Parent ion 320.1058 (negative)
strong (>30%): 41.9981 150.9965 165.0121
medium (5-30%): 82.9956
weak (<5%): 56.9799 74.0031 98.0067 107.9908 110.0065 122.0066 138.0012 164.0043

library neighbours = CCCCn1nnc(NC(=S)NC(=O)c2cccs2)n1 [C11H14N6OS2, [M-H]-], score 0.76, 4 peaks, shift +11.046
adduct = [M-H]-
formula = C15H19N3O3S
groups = amide, alcohol, thiophene, pyrimidine
smiles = O=C(Cn1cnc2sccc2c1=O)NCC1(O)CCCCC1
instrument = Orbitrap ID-X
collision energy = NCE 60%
